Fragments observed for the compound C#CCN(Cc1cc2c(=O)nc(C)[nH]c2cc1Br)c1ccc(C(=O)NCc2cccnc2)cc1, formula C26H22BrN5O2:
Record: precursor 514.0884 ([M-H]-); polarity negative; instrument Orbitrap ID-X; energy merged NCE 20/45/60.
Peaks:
[mass=78.9186;height=0.76 mass=133.0405;height=0.03 mass=238.0979;height=0.31 mass=249.9738;height=1.00 mass=250.9817;height=0.15 mass=281.9635;height=0.07 mass=474.0552;height=0.09 mass=514.0864;height=0.97]
